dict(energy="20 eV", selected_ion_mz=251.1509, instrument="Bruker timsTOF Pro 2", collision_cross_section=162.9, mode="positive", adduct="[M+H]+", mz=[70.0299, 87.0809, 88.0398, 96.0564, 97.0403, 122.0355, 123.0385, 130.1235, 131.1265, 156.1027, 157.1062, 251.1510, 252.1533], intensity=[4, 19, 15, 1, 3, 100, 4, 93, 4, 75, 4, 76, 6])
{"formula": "C12H18N4O2", "smiles": "CC1N(C(=O)Nc2ccnnc2)CCOC1(C)C"}
